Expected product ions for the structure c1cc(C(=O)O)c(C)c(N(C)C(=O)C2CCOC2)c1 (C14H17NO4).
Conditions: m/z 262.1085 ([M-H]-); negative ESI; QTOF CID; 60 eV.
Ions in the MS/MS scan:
85.0297:12 <C4H5O2->|96.0465:2 <C5H6NO->|98.0617:100 <C5H8NO->|115.0547:4|116.0501:12 <C8H6N->|128.0716:18 <C6H10NO2->|131.0371:27|146.0617:6 <C9H8NO->
